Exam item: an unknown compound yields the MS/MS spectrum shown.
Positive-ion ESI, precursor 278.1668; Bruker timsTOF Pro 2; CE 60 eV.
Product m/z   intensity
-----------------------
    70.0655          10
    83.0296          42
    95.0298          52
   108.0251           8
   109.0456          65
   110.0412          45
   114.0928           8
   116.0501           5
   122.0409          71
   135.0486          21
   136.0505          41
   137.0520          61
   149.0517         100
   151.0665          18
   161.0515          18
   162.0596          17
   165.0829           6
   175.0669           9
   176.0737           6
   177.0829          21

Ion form [M+H]+; neutral M computed as 278.1668 - 1.0073 = 277.1595.
There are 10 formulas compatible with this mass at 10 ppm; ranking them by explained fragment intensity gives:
C15H20FN3O +1.7 ppm, 100%
C10H23N5O2S +8.2 ppm, 67%
C8H17F2N9 +7.3 ppm, 50%
C12H21F2N3O2 -2.4 ppm, 17%
C13H25FNO2P -4.2 ppm, 10%
Annotation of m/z 109.0456 as C7H6F+ requires C15H20FN3O; C10H23N5O2S cannot supply it.
C15H20FN3O accounts for the largest share of fragment intensity and is selected (+1.7 ppm, RDBE 7).
Interpretation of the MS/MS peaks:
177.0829 C10H10FN2+, loss of C5H11NO
175.0669 C10H8FN2+, loss of C5H13NO
162.0596 C9H7FN2+, loss of C6H14NO
161.0515 C9H6FN2+, loss of C6H15NO
151.0665 C8H8FN2+, loss of C7H13NO
149.0517 C8H6FN2+, loss of C7H15NO
137.0520 C7H6FN2+, loss of C8H15NO
109.0456 C7H6F+, loss of C8H15N3O; fluorobenzyl
70.0655 C4H8N+, loss of C11H13FN2O
Fragment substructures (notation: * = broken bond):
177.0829 *Cc1nc2cc(F)ccc2n1CC
175.0669 *Cc1nc2cc(F)ccc2n1CC
162.0596 *c1nc2cc(F)ccc2n1CC
161.0515 *c1nc2cc(F)ccc2n1CC
Best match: CCn1c(CN(CCO)C2CC2)nc2cc(F)ccc21 [C15H20FN3O]
Alternative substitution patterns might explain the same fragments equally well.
